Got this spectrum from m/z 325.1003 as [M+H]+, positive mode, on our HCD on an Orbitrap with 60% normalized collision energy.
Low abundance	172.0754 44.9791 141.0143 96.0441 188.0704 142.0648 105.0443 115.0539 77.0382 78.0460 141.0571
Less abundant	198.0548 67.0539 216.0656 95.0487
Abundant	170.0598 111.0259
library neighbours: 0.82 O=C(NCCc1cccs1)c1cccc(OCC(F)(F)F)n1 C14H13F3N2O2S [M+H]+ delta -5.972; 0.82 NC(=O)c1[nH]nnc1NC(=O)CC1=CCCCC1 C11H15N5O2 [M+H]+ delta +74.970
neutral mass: 324.0932
candidate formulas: C18H16N2O2S (-0.7 ppm), C12H19Cl2FN4O (+3.2 ppm), C19H17O3P (+4.6 ppm); 36 CHNOPSFCl formulas within 5 ppm
formula: C18H16N2O2S
smiles: O=C(NCCc1cccs1)c1cccc(Oc2ccccn2)c1
